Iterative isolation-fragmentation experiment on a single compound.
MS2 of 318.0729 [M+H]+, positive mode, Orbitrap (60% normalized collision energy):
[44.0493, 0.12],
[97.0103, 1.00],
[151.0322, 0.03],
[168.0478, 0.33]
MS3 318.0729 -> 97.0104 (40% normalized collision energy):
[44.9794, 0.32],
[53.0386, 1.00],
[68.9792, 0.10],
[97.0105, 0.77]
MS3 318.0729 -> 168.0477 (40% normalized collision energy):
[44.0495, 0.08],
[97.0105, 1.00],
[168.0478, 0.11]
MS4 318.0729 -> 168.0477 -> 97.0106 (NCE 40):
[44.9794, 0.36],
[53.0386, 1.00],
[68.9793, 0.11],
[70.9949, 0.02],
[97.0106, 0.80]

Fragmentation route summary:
C15H16N3OS2+ -(C10H11N3OS)-> C5H5S+
C15H16N3OS2+ -(C7H6N2S)-> C8H10NOS+ -(C3H5NO)-> C5H5S+
- From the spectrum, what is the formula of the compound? C15H15N3OS2
- Deduced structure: O=C(Cc1cccs1)NCCn1ccc(-c2ccsc2)n1
